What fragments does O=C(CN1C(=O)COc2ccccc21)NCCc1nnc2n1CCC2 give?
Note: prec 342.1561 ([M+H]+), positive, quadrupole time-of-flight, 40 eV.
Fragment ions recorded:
* mz = 108.056, rel = 0.03, id = C5H6N3+
* mz = 124.088, rel = 0.13, id = C6H10N3+
* mz = 134.061, rel = 0.29, id = C8H8NO+
* mz = 136.088, rel = 1.00, id = C7H10N3+
* mz = 153.114, rel = 0.40, id = C7H13N4+
* mz = 162.056, rel = 0.17, id = C9H8NO2+
